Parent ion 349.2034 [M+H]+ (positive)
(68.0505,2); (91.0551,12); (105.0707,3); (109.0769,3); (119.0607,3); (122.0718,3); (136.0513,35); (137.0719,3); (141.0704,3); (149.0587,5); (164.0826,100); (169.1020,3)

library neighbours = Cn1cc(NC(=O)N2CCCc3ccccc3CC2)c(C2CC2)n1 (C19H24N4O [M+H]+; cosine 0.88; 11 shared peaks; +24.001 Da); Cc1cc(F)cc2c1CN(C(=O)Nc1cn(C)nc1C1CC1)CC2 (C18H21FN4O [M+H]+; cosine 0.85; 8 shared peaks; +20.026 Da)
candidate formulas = C18H25FN4O2 (-0.1 ppm), C17H32O5S (-2.6 ppm), C21H24N4O (+3.2 ppm), C18H28N4OS (-6.5 ppm), C19H34Cl2O (-7.3 ppm); 33 CHNOPSFCl formulas within 10 ppm
formula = C21H24N4O
fragments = 164.0826 C8H10N3O+, 149.0587 C7H7N3O+, 136.0513 C6H6N3O+, 119.0607 C7H7N2+, 91.0551 C7H7+
smiles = Cn1cc(NC(=O)N2C3C=C(c4ccccc4)CC2CC3)c(C2CC2)n1
instrument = Bruker timsTOF Pro 2
collision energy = 40 eV
ccs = 195.4
